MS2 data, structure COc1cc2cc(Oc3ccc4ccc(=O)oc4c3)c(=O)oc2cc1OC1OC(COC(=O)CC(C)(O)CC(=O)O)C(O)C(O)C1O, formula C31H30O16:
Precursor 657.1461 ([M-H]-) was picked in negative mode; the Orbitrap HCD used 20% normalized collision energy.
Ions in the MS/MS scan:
strong (>30%): 351.048 [C19H11O7-]
medium (5-30%): 57.034 [C3H5O-] 99.045 [C5H7O2-] 101.024 [C4H5O3-] 125.024 [C6H5O3-] 305.085 [C12H17O9-] 393.059 [C21H13O8-]
weak (<5%): 59.013 [C2H3O2-]
